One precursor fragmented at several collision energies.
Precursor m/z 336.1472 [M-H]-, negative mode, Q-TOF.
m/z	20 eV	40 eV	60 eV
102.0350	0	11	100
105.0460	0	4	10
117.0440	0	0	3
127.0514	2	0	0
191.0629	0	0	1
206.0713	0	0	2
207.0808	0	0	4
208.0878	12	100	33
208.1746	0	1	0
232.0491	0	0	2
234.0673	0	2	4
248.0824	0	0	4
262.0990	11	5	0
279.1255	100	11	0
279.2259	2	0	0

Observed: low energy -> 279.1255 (C16H15N4O-) base peak; high energy -> 102.0350 (C7H4N-) base peak.
1. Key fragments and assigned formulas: 279.1255 C16H15N4O-, 262.0990 C16H12N3O-, 208.0878 C13H10N3-, 102.0350 C7H4N-
2. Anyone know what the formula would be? C18H19N5O2
3. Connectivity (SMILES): CNC(=O)NCCC(=O)Nc1ccc(-n2ncc3ccccc32)cc1
